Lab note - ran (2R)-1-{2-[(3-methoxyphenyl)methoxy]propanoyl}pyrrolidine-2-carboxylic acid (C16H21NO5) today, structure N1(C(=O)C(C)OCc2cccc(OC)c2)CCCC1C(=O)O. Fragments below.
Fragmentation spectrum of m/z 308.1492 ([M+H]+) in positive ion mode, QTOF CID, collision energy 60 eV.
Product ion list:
30-100%: 77.0381 [C6H5+] 78.0464 [C6H6+] 91.0544 [C7H7+] 121.0656 [C8H9O+]
5-30%: 65.0379 [C5H5+] 106.0406 [C7H6O+]
0-5%: 105.0328 [C7H5O+] 105.0718 [C8H9+] 119.0731
